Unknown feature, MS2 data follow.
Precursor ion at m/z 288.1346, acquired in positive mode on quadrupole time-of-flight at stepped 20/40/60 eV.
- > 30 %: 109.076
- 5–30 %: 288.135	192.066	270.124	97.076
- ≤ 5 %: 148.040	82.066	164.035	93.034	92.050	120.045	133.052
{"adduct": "[M+H]+", "fragments": "270.124 C15H16N3O2+; 192.066 C10H10NO3+; 109.076 C6H9N2+", "formula": "C15H17N3O3", "smiles": "Cc1cc(CN2CCOc3c(C(=O)O)cccc32)n(C)n1"}
